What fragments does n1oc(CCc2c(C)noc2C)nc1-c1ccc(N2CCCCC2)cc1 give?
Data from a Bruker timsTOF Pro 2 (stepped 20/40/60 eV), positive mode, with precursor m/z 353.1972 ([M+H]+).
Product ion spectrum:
110.0606:25[C6H8NO+] 118.0583:4 131.0607:21[C8H7N2+] 146.0718:15[C8H8N3+] 147.0571:13[C8H7N2O+] 152.0711:10 175.1235:5 187.0746:7 187.1234:12 201.1260:5 202.1345:58[C12H16N3+] 203.1293:11 243.1372:11 256.1085:4[C14H14N3O2+] 297.1356:8[C16H17N4O2+] 353.1984:100[C20H25N4O2+]
